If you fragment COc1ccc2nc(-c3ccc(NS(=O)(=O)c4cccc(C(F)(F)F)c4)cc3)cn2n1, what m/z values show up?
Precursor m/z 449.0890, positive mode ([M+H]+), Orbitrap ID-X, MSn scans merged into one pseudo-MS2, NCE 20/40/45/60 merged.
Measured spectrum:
104.0494 6
105.0572 3
116.0494 3
131.0603 4
143.0603 3
155.0602 4
170.0713 9
182.0713 6 C11H8N3+
184.0869 2 C11H10N3+
197.0821 3 C11H9N4+
198.0661 7
209.0822 4 C12H9N4+
212.0819 5 C12H10N3O+
213.0897 30
225.0771 14 C12H9N4O+
239.0928 12 C13H11N4O+
240.1005 100
449.0884 28 C20H16F3N4O3S+
